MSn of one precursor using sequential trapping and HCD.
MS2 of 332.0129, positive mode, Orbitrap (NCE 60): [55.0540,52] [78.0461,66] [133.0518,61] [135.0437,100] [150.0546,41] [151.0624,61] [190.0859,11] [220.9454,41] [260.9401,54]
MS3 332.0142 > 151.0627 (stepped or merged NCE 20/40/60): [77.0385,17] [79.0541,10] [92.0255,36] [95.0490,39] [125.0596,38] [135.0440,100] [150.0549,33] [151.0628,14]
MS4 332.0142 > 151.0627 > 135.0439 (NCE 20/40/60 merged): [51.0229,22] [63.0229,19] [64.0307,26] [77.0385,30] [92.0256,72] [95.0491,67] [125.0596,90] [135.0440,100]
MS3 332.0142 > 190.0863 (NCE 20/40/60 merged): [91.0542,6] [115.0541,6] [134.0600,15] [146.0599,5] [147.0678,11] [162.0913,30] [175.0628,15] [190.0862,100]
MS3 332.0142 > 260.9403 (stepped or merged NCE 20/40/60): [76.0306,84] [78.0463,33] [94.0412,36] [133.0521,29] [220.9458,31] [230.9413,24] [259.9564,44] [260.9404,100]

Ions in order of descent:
C12H15INO2+ -(C4H6I)-> C8H9NO2+ -(H2N)-> C8H7O2+
C12H15INO2+ -(CH3I)-> C11H12NO2+
C12H15INO2+ -(C4H9N)-> C8H6IO2+
adduct	[M+H]+
formula	C12H14INO2
smiles	COc1cccc(C2=NC(C)(C)CO2)c1I
